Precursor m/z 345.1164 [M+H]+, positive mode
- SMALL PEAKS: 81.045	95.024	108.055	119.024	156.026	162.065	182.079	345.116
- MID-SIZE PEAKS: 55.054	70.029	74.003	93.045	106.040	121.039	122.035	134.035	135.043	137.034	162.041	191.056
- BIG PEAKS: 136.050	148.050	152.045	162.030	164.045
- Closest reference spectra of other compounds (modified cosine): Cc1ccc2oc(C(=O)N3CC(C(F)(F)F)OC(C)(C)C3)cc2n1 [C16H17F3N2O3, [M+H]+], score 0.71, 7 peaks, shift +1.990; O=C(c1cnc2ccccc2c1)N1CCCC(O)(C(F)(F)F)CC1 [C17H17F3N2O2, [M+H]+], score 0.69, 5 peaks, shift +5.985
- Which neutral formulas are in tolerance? C9H16ClF3N8O (+1.0 ppm), C14H15F3N4O3 (-1.5 ppm), C21H22Cl2 (-2.1 ppm), C10H22FN4O4PS (+2.3 ppm); 43 CHNOPSFCl formulas within 5 ppm
- Elemental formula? C14H15F3N4O3
- What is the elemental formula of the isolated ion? C14H16F3N4O3+
- Assign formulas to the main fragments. 191.056 C8H7N4O2+; 164.045 C7H6N3O2+; 162.030 C7H4N3O2+; 136.050 C6H6N3O+; 70.029 C3H4NO+
- Notes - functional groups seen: amide; pyridine; morpholine; imidazole; trifluoromethyl
- In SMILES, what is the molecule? CC1(C)CN(C(=O)c2cnc3[nH]c(=O)[nH]c3c2)CC(C(F)(F)F)O1
- Which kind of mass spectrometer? Orbitrap ID-X
- Energy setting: 60% (normalized)
